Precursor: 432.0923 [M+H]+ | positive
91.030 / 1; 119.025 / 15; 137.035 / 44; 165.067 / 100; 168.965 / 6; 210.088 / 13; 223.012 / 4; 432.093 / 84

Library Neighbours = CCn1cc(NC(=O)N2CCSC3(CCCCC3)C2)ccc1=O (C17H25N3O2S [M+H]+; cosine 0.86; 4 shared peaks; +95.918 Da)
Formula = C20H22BrN3O3
Groups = amide; benzene ring; pyridine; aryl bromide
Smiles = CCn1cc(NC(=O)C(=O)NC2(c3ccc(Br)cc3)CCCC2)ccc1=O
Instrument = Bruker timsTOF Pro 2
Collision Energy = 20/40/60 eV combined
Ccs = 209.6
